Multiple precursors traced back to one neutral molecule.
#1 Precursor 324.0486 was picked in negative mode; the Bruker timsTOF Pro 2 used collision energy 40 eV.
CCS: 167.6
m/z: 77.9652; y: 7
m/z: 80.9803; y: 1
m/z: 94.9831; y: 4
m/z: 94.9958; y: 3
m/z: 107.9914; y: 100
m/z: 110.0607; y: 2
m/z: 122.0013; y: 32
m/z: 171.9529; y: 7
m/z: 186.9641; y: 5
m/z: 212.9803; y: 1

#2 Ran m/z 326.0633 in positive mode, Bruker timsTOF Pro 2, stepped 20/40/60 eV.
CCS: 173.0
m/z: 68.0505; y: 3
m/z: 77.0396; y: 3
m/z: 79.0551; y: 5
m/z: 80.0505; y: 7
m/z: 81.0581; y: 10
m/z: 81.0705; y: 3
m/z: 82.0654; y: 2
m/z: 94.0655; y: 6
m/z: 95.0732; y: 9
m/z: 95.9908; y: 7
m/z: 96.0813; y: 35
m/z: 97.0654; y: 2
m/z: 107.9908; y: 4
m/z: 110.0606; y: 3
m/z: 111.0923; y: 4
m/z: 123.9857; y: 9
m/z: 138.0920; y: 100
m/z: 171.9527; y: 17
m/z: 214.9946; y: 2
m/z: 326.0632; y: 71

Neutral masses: 325.0559 from 324.0486 as [M-H]-, 325.0560 from 326.0633 as [M+H]+.
Q: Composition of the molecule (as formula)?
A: C13H15N3O3S2
Q: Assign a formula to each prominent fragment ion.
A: from the [M+H]+ precursor, 171.9527 C5H2NO2S2+; 138.0920 C8H12NO+; 96.0813 C6H10N+; 95.0732 C6H9N+; 81.0581 C5H7N+
Q: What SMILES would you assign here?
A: Cc1noc(C)c1CC(C)NS(=O)(=O)c1ccc(C#N)s1
Q: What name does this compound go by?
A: 5-cyano-N-[1-(3,5-dimethyl-1,2-oxazol-4-yl)propan-2-yl]thiophene-2-sulfonamide
